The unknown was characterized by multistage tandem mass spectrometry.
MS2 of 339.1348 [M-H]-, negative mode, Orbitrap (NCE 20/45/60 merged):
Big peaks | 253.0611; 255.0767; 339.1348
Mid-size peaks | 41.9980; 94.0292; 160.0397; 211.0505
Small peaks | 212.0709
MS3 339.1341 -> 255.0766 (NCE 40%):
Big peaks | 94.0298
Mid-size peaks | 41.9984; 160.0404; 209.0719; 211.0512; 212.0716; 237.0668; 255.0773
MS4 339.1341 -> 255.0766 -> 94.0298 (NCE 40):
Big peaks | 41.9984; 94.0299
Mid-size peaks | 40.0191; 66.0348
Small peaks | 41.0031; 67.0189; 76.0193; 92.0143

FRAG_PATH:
C19H19N2O4- -(C5H8O)-> C14H11N2O3- -(C9H7NO2)-> C5H4NO-
MolecularFormula: C19H20N2O4. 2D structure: CC(=O)c1cccc(NC(=O)c2ccc(OC3CCOCC3)nc2)c1.
